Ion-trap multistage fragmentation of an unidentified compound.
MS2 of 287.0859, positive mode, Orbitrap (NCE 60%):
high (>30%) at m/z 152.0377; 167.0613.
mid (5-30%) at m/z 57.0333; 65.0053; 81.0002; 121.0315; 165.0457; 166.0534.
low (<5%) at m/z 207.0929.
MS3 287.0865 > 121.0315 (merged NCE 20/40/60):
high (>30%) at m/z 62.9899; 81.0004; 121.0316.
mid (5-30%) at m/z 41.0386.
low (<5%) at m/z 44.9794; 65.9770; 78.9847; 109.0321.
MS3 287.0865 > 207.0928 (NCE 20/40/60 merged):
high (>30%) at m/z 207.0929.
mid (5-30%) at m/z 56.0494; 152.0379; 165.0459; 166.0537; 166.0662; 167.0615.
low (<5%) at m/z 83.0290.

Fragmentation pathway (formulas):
C12H16FN2O3S+ -(C8H7FN2O)-> C4H9O2S+
C12H16FN2O3S+ -(CH4O2S)-> C11H12FN2O+
Question: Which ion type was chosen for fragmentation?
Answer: [M+H]+
Question: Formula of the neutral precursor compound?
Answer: C12H15FN2O3S
Question: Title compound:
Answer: 4-fluoro-N-(1-methanesulfonylpropan-2-yl)-N-methyl-1,3-benzoxazol-2-amine
Question: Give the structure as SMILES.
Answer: c1cc(F)c2nc(N(C)C(C)CS(C)(=O)=O)oc2c1
